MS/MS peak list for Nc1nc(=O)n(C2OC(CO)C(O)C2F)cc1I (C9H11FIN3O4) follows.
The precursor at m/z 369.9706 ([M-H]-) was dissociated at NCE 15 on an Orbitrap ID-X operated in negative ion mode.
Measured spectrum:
41.9981:15[CNO-] 126.9046:100[I-] 179.0458:3 199.0517:4[C8H8FN2O3-] 236.9321:18[C5H3FIN2-] 258.9358:5[C7H4IN2O-] 306.9586:6[C8H8IN2O3-] 326.9636:27[C8H9FIN2O3-] 349.9628:10[C9H9IN3O4-] 369.9689:36[C9H10FIN3O4-]
